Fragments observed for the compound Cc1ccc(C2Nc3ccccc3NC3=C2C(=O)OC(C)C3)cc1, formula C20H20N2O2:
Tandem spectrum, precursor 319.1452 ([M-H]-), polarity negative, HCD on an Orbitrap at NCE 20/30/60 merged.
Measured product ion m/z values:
117.0706/9%|131.0610/13%|133.0403/19%|157.0766/48%|161.0606/24%|233.1078/42%|275.1189/74%|319.1446/100%
